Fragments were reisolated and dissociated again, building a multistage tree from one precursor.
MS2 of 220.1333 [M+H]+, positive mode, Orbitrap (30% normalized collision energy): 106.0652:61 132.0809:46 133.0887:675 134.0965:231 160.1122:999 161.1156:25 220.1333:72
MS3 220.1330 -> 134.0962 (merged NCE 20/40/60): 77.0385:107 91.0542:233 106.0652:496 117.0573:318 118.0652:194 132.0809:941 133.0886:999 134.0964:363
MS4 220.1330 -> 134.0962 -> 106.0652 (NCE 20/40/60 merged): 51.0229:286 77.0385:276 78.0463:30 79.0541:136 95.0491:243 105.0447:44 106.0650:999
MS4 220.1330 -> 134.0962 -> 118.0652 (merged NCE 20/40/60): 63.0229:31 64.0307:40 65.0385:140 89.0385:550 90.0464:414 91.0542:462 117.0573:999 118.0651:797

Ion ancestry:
C13H18NO2+ -(C4H6O2)-> C9H12N+ -(C2H4)-> C7H8N+
C13H18NO2+ -(C4H6O2)-> C9H12N+ -(CH4)-> C8H8N+
- Formula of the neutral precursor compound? C13H17NO2
- Annotation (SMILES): CC(CC(=O)O)N1CCCc2ccccc21
